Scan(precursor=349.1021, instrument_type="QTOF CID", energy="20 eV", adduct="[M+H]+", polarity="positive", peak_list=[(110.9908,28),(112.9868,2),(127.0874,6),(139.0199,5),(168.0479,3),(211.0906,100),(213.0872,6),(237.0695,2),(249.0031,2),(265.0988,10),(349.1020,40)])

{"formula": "C17H17FN2O3S", "smiles": "O=C(c1cccs1)N1CCCN(C(=O)c2c(O)cccc2F)CC1"}
